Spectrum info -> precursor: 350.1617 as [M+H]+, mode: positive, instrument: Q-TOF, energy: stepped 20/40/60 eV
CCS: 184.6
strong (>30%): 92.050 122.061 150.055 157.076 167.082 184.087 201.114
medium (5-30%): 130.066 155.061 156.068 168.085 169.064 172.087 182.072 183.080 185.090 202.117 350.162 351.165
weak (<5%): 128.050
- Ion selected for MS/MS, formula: C19H20N5O2+
- Which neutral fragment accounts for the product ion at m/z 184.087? C8H10N2O2
- What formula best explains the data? C19H19N5O2
- RDBE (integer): 13
- Inferred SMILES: COc1cccnc1CC(=O)N1CCc2nc[nH]c2C1c1cccnc1
